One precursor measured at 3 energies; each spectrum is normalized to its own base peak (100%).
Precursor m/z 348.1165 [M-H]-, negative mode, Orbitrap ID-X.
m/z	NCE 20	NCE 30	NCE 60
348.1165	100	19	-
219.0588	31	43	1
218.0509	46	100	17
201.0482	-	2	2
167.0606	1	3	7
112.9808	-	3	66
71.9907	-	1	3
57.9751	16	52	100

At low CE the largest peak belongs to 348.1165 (C20H18N3OS-); by high CE, 57.9751 (CNS-) is largest.
Question: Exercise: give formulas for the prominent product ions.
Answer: 219.0588 C11H11N2OS-, 218.0509 C11H10N2OS-, 112.9808 C3HN2OS-, 57.9751 CNS-
Question: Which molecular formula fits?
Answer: C20H19N3OS
Question: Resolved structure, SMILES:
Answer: C1(Cc2c[nH]c3ccccc23)NC(=S)N(C(C)c2ccccc2)C1=O
